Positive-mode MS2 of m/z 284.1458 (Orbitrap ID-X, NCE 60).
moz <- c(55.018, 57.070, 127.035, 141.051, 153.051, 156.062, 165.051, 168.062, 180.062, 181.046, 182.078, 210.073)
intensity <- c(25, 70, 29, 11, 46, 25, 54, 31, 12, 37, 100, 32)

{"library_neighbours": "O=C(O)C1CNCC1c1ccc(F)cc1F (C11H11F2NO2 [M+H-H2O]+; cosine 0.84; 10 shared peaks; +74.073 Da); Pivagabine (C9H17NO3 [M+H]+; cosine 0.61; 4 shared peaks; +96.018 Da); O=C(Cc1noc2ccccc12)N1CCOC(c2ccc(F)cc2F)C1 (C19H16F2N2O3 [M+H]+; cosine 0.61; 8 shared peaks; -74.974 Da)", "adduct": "[M+H]+", "formula": "C15H19F2NO2", "groups": "carboxylic acid, tertiary amine, benzene ring, pyrrolidine, aryl fluoride", "smiles": "c1c(F)ccc(C2CN(C(C)(C)C)CC2C(=O)O)c1F"}
